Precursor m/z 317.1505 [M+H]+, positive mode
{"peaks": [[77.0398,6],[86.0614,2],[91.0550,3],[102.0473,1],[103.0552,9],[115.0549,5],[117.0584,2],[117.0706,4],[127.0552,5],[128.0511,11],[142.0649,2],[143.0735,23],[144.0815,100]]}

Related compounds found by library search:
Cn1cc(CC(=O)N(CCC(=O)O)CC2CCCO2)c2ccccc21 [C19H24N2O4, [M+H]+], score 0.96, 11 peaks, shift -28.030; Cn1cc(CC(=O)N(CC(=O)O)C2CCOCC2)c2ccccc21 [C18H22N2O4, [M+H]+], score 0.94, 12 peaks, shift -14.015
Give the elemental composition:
C17H20N2O4
Formula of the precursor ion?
C17H21N2O4+
Which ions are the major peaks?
144.0815 C10H10N+, 143.0735 C10H9N+, 128.0511 C9H6N+, 115.0549 C9H7+, 77.0398 C6H5+
Diagnostic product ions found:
77.0398 = phenyl
Annotation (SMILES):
O=C(O)CC1CN(C(=O)Cc2cn(C)c3ccccc23)CCO1
Structure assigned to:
2-{4-[2-(1-methyl-1H-indol-3-yl)acetyl]morpholin-2-yl}acetic acid
Instrument:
Bruker timsTOF Pro 2
CE:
60 eV
Collision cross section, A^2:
175.4
